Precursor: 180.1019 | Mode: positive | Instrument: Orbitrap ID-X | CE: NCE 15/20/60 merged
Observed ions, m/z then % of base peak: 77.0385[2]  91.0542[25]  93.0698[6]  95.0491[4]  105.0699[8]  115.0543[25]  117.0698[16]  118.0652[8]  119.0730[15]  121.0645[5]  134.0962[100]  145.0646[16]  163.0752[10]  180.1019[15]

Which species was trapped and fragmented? [M+H]+
What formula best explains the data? C10H13NO2
Give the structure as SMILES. c1(C)ccccc1CC(N)C(=O)O
